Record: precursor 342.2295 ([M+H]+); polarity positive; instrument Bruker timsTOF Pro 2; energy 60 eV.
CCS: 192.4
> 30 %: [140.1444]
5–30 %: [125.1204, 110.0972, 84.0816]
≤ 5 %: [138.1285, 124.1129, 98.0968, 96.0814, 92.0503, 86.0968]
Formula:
C19H27N5O
Propose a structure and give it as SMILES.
c1cccc(Cn2cc(NC(=O)C(C(C)C)N3CCCCC3)cn2)n1
